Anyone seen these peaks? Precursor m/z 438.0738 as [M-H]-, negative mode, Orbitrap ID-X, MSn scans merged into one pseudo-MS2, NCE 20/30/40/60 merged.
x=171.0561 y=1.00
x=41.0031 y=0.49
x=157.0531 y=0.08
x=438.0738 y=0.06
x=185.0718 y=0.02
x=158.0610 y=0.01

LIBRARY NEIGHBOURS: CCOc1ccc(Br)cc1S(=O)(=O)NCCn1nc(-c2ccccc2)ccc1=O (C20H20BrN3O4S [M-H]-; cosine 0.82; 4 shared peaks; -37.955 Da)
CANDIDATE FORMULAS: C19H16F3N3O4S (-0.6 ppm), C20H9F4N7O (+1.4 ppm), C17H23Cl2NO8 (+2.3 ppm), C13H21ClF3N3O6S (+4.3 ppm); 152 CHNOPSFCl formulas within 5 ppm
FORMULA: C19H16F3N3O4S
SMILES: O=c1ccc(-c2ccccc2)nn1CCNS(=O)(=O)c1ccc(OC(F)(F)F)cc1
